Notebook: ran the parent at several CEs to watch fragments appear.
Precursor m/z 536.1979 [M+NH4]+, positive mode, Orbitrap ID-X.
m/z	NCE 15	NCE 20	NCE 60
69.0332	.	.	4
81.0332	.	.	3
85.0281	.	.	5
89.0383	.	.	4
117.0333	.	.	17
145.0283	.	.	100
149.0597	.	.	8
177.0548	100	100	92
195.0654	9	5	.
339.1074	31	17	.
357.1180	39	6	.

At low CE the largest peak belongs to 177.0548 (C10H9O3+); by high CE, 145.0283 (C9H5O2+) is largest.
- Identify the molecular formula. C22H30O14
- Is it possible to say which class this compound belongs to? Hydroxycinnamic acids and derivatives
- npclassifier: Shikimates and Phenylpropanoids; Phenylpropanoids (C6-C3); Cinnamic acids and derivatives
- Enter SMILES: c1c(C=CC(=O)OCC2OC(OC3(CO)OC(CO)C(O)C3O)C(O)C(O)C2O)ccc(O)c1OC
- What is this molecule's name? Arillatose B
- Documented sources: Beta vulgaris
